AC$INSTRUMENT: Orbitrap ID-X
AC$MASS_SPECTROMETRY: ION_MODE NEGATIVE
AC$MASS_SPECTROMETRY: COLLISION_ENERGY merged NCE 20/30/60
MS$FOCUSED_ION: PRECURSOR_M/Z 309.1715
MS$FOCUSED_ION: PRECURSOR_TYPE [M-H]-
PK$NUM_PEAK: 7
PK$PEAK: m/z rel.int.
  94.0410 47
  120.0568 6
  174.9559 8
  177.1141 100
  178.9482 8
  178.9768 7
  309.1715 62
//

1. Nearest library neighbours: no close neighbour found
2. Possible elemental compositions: C18H30S2 (-0.4 ppm), C8H20F2N10O (-0.6 ppm), C18H22N4O (-1.9 ppm), C15H31FOS2 (-4.1 ppm); 11 CHNOPSFCl formulas within 5 ppm
3. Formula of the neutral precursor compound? C18H22N4O
4. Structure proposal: C(Cc1ccccc1)C(=O)N1CCC(Nc2ccncn2)CC1
